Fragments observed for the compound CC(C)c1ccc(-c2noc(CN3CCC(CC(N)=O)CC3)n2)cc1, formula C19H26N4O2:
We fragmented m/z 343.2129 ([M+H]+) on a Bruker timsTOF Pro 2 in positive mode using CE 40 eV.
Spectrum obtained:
155.119 (I=100) [C8H15N2O+]  138.092 (I=4) [C8H12NO+]  126.092 (I=8) [C7H12NO+]  112.077 (I=40) [C6H10NO+]  110.097 (I=7) [C7H12N+]  96.082 (I=5) [C6H10N+]  69.070 (I=3) [C5H9+]
Ion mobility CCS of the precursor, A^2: 193.9
